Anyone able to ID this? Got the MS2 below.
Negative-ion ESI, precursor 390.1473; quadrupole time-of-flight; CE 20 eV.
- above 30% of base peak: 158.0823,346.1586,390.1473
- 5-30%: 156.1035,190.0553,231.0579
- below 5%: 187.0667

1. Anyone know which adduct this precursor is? [M-H]-
2. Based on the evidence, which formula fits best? C19H22FN3O5
3. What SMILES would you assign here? O=C(CCc1nc(-c2ccc(C)c(F)c2)no1)N(CC(=O)O)C1CCOCC1
